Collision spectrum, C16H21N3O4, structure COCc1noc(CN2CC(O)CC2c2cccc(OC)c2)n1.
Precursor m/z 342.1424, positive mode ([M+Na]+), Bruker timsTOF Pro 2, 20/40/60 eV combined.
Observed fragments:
342.1419	1.00
206.1190	0.32
144.0574	0.21
208.0687	0.05
121.0662	0.04
188.1093	0.04
121.0632	0.02
202.0708	0.02
